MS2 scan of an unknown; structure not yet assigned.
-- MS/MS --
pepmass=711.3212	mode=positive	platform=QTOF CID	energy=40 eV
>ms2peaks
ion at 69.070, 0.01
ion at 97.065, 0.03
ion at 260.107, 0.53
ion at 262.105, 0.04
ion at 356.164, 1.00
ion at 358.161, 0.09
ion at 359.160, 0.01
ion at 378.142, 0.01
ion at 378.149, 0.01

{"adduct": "[2M+H]+", "precursor_ion": "C32H51N6O8S2+", "formula": "C16H25N3O4S", "rdbe": "6", "groups": "amide, sulfonamide", "smiles": "CC(C)c1cc(CNS(=O)(=O)C2CN(C(=O)C3CCCC3)C2)on1"}
